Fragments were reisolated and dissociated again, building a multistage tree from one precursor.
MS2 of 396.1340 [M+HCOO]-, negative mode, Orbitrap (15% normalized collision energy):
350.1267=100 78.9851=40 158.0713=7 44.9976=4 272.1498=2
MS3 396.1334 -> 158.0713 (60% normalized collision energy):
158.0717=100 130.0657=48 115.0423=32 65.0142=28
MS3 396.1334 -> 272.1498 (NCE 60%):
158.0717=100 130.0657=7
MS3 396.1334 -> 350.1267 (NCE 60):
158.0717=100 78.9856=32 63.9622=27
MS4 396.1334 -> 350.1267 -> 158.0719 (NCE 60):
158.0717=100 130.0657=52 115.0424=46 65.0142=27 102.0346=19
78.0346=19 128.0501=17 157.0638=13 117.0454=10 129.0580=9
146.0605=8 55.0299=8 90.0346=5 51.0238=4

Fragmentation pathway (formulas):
C16H22N5O5S- -(CH2O2)-> C15H20N5O3S-
What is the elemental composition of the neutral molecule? C15H21N5O3S
Enter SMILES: C(Cn1nc(-c2ccncc2)cc1C)NC(=O)CN(C)S(C)(=O)=O
